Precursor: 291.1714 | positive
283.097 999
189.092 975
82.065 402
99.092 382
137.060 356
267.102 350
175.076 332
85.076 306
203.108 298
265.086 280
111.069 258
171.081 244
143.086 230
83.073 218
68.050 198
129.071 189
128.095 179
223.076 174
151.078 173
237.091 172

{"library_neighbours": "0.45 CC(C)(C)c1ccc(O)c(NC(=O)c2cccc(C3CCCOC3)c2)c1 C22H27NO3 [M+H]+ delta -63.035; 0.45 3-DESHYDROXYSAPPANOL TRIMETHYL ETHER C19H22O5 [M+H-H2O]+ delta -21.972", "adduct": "[M+H]+", "formula": "C16H22N2O3", "fragments": "189.092 C12H13O2+; 99.092 C5H11N2+; 82.065 C5H8N+", "groups": "amide; methoxy; primary amine; benzene ring; pyrrolidine", "smiles": "CC=Cc1ccc(OCC(=O)N2CCC(N)C2)c(OC)c1", "instrument": "Bruker timsTOF Pro 2", "collision_energy": "40 eV", "ccs": "151.1"}
